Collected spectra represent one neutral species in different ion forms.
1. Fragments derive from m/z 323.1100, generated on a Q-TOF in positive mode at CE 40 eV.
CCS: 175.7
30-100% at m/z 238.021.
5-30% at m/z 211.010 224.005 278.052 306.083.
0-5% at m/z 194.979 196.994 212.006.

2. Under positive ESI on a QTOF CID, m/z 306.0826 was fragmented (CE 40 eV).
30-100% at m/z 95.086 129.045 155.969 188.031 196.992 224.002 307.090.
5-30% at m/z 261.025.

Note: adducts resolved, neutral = 322.1027 from 323.1100 as [M+H]+; 322.1019 from 306.0826 as [M+H-NH3]+.
Deduce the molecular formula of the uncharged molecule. C15H19ClN4S. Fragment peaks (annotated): from the [M+H-NH3]+ precursor, 261.025 C13H10ClN2S+; 196.992 C8H6ClN2S+; 129.045 C8H5N2+; 95.086 C7H11+. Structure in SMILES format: CC(N)C1CCCN(c2ccc(-c3ccc(Cl)s3)nn2)C1.
